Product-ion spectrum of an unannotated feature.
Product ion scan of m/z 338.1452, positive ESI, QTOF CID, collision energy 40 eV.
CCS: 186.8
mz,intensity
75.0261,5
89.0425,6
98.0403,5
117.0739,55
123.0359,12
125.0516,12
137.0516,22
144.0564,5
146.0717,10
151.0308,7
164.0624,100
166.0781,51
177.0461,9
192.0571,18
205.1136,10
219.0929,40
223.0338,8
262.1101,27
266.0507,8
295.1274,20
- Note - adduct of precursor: [M+H]+
- Neutral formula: C15H20FN5OS
- What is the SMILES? CCSC(C(=O)Nc1cc(-n2nnnc2C)ccc1F)C(C)C
